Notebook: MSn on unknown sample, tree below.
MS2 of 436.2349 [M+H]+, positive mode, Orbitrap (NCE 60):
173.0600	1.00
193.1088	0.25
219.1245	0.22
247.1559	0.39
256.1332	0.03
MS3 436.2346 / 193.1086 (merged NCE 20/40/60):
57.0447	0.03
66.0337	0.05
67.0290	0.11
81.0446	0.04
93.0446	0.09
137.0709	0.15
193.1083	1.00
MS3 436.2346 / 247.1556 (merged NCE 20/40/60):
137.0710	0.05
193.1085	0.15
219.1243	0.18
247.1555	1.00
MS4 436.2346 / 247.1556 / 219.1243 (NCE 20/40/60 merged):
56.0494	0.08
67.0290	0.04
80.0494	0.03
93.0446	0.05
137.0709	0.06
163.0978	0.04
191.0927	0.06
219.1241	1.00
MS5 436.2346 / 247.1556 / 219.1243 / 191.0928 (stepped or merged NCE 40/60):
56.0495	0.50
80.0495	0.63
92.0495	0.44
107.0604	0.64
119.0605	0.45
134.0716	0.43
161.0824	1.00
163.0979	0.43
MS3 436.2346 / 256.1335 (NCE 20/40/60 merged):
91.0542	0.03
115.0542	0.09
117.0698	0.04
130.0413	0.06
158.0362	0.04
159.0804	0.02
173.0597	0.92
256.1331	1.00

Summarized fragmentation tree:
C24H30N5O3+, minus C15H17NO2 gives C9H13N4O+
C24H30N5O3+, minus C11H11NO2 gives C13H19N4O+, minus C2H4 gives C11H15N4O+, minus C2H4 gives C9H11N4O+
C24H30N5O3+, minus C8H12N4O gives C16H18NO2+
- Candidate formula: C24H29N5O3
- Structure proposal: O=C(NC1CCCN(c2cc(N3CCOCC3)ncn2)C1)c1coc2ccc(CC)cc12
